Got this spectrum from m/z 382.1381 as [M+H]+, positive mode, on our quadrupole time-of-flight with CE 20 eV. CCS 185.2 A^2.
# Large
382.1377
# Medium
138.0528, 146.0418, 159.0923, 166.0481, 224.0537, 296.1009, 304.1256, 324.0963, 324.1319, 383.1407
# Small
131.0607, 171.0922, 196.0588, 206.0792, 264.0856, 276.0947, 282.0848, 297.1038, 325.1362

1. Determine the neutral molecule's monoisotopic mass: 381.1300
2. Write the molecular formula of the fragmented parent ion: C18H19F3N3O3+
3. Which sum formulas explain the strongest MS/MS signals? 296.1009 C14H13F3N3O+; 166.0481 C6H7F3NO+; 138.0528 C5H7F3N+
4. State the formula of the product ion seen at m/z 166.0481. C6H7F3NO+
5. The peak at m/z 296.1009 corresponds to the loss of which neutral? C4H6O2
6. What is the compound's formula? C18H18F3N3O3
7. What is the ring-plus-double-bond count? 10
8. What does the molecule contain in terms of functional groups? amide; benzene ring; pyrrolidine; trifluoromethyl
9. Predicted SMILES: C=CCOCC(=O)N1CCC(c2nc(-c3ccccc3)no2)(C(F)(F)F)C1
10. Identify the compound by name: 1-[3-(3-phenyl-1,2,4-oxadiazol-5-yl)-3-(trifluoromethyl)pyrrolidin-1-yl]-2-(prop-2-en-1-yloxy)ethan-1-one
